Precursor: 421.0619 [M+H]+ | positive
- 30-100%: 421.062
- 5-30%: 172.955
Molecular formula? C22H14Cl2N4O
Name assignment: MD2-TLR4-IN-1
Identify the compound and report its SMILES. c1cc2cc(-c3n[nH]c4ccc(NC(=O)c5c(Cl)cccc5Cl)cc34)ccc2[nH]1
Instrument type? Orbitrap ID-X
Which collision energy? 20% (normalized)
